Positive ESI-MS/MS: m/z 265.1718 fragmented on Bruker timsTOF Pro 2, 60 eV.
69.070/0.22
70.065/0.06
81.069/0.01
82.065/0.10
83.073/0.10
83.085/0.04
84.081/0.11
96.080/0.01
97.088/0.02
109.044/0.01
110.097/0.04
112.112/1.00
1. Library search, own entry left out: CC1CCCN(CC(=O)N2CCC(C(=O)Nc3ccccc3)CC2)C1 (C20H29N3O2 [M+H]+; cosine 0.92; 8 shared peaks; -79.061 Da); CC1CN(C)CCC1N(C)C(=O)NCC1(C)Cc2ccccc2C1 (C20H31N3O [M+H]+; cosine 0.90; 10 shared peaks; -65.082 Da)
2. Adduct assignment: [M+H]+
3. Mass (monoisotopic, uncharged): 264.1638
4. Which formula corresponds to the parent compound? C15H21FN2O
5. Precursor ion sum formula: C15H22FN2O+
6. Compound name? N-(5-fluoro-2-methylphenyl)-2-(3-methylpiperidin-1-yl)acetamide
7. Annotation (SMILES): C1CCN(CC(=O)Nc2cc(F)ccc2C)CC1C
